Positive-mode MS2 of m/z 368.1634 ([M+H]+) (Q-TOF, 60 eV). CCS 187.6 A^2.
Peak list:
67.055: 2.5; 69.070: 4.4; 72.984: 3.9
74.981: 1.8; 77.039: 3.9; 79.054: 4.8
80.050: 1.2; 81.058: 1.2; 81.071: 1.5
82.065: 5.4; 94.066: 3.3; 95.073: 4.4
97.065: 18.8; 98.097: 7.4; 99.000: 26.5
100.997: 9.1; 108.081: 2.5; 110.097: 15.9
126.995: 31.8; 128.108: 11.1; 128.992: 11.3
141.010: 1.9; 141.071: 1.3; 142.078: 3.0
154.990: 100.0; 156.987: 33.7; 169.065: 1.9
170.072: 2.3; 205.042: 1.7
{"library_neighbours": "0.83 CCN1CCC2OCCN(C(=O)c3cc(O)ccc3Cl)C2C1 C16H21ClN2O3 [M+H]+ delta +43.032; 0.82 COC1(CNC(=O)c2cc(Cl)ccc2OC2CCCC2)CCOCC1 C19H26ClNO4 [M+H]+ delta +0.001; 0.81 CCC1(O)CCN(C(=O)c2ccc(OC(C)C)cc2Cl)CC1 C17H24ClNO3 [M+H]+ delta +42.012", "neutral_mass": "367.1550", "formula": "C19H26ClNO4", "fragments": "154.990 C7H4ClO2+; 126.995 C6H4ClO+; 110.097 C7H12N+; 99.000 C5H4Cl+; 97.065 C6H9O+", "groups": "amide, alcohol, benzene ring, aryl chloride", "smiles": "CN(CC1(O)CCOCC1)C(=O)c1cc(Cl)ccc1OC1CCCC1"}
